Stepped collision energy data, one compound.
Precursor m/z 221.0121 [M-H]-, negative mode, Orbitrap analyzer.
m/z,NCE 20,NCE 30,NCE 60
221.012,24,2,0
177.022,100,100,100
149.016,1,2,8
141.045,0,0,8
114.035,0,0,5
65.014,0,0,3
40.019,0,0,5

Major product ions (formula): 177.022 C9H6ClN2-. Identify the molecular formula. C10H7ClN2O2. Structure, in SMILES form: O=C(O)c1cn[nH]c1-c1ccc(Cl)cc1. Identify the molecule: 3-(4-chlorophenyl)-1H-pyrazole-4-carboxylic acid.
